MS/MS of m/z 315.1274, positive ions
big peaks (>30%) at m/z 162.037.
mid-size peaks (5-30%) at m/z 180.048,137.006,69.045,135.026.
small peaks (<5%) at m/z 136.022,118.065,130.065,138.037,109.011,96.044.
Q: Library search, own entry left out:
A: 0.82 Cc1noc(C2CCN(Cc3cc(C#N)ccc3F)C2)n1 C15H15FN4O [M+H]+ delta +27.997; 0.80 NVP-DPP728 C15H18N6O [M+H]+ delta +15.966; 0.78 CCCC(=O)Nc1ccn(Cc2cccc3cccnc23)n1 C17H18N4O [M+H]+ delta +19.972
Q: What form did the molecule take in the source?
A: [M+H]+
Q: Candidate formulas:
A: C16H18N4OS (0.0 ppm), C12H23FO6S (+0.6 ppm), C17H24Cl2O (-0.9 ppm); 23 CHNOPSFCl formulas within 5 ppm
Q: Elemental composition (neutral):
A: C16H18N4OS
Q: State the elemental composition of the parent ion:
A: C16H19N4OS+
Q: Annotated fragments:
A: 180.048 C9H10NOS+, 162.037 C9H8NS+, 137.006 C7H5OS+
Q: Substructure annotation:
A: amide, thiophene, imidazole
Q: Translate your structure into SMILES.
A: O=C(CC(c1ccsc1)n1cccc1)NCCn1ccnc1
Q: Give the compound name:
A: EiM08-39310
Q: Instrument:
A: Orbitrap ID-X
Q: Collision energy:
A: 60% (normalized)
